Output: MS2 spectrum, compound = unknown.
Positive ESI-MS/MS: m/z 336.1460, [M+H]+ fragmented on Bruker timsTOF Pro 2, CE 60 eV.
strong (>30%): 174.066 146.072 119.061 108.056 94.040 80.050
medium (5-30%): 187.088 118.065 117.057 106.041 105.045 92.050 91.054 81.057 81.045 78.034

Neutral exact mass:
335.1382
Which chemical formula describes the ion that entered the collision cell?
C18H18N5O2+
Major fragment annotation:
174.066 C9H8N3O+; 146.072 C8H8N3+; 119.061 C7H7N2+
Ion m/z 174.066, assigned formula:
C9H8N3O+
The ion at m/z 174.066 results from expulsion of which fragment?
C9H10N2O
What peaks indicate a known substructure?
91.054 = benzyl/tropylium
Determine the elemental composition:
C18H17N5O2
Total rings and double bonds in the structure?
13
Substructure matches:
amide; lactam; benzene ring; pyrazole; pyrimidine
SMILES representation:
c1cc(NC(=O)c2c(C)nc3ccnn3c2C)cc2c1NC(=O)CC2
